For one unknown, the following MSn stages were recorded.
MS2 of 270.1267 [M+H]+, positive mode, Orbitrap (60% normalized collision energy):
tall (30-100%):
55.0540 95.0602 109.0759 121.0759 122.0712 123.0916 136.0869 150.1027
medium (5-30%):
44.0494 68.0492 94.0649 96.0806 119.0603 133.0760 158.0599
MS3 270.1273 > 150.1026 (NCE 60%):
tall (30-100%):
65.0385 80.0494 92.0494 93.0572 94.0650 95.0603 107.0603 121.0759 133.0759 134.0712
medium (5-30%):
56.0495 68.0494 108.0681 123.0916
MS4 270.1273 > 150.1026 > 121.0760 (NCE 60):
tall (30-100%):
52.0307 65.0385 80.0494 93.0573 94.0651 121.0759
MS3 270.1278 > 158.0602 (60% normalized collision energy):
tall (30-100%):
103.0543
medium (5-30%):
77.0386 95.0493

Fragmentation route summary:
C12H20N3O2S+ -(C4H8O2S)-> C8H12N3+ -(CH3N)-> C7H9N2+
Q: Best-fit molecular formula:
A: C12H19N3O2S
Q: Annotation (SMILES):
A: C=CCCS(=O)(=O)N1CCCc2c(cnn2C)C1
Q: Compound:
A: 5-(but-3-ene-1-sulfonyl)-1-methyl-1H,4H,5H,6H,7H,8H-pyrazolo[4,3-c]azepine
